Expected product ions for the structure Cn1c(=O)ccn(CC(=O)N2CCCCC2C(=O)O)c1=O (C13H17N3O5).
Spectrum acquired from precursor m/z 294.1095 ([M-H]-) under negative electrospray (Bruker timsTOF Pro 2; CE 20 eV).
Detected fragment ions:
# high (30-100%)
125.036 [C5H5N2O2-] 193.098 250.119 [C12H16N3O3-] 294.109 [C13H16N3O5-]
# mid (5-30%)
99.020 128.072 [C6H10NO2-] 207.114 276.098 [C13H14N3O4-]
# low (0-5%)
108.008 [C5H2NO2-] 208.109 [C10H14N3O2-] 219.077 [C11H11N2O3-]
